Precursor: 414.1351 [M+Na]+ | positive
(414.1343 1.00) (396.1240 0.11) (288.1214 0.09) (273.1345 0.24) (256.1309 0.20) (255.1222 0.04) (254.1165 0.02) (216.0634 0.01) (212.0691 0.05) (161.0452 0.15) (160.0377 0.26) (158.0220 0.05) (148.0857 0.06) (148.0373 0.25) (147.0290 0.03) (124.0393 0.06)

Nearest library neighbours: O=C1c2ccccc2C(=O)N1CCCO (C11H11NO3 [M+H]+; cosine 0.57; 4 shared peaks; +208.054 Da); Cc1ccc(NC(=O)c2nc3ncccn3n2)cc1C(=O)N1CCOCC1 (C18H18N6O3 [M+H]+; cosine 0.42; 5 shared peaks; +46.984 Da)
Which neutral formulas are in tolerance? C20H25NO5S (+1.4 ppm), C17H26FNO6S (-1.6 ppm), C18H22ClF4N3 (+5.2 ppm), C11H24F2N5O6P (+6.8 ppm), C14H23F2N7S2 (+8.8 ppm); 108 CHNOPSFCl formulas within 10 ppm
So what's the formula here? C20H25NO5S
Inferred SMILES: OC1(CNC(=O)c2occc2CS(=O)(=O)c2ccccc2)CCCCCC1
Identified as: 3-[(benzenesulfonyl)methyl]-N-[(1-hydroxycycloheptyl)methyl]furan-2-carboxamide
Which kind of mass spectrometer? Bruker timsTOF Pro 2
Energy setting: 40 eV
Collision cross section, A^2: 196.4
